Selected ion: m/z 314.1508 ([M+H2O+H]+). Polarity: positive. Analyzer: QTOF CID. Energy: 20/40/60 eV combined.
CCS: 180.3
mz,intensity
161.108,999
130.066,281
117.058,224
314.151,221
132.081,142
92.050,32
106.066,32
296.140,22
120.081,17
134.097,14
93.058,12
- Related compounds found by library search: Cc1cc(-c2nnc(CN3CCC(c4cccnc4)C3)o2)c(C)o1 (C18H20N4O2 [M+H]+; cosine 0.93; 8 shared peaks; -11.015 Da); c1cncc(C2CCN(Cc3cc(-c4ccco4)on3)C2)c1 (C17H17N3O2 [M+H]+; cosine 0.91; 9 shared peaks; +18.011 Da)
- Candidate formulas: C8H19FN7O2P (+2.6 ppm), C17H17N3O2 (+3.0 ppm), C12H15F2N7 (-9.3 ppm); 22 CHNOPSFCl formulas within 10 ppm
- What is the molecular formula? C17H17N3O2
- Determine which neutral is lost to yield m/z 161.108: C7H7NO3
- Assigned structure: Oc1ccc2nc(CN3CCC(c4cccnc4)C3)oc2c1
